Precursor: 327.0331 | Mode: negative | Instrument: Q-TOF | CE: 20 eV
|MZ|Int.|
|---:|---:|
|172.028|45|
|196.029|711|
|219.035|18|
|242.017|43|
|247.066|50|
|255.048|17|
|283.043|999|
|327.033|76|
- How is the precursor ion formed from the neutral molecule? [M-H]-
- Precursor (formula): C12H12ClN4O3S-
- Assigned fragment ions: 283.043 C11H12ClN4OS-, 247.066 C11H11N4OS-, 172.028 C6H7ClN3O-
- What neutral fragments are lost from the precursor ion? CO2 (carbon dioxide) to 283.043
- Identify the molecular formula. C12H13ClN4O3S
- Double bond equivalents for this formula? 8
- Identify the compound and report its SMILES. Cc1c(Cl)c(C(=O)NCCc2nc(C(=O)O)cs2)nn1C
- Name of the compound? 2-{2-[(4-chloro-1,5-dimethyl-1H-pyrazol-3-yl)formamido]ethyl}-1,3-thiazole-4-carboxylic acid
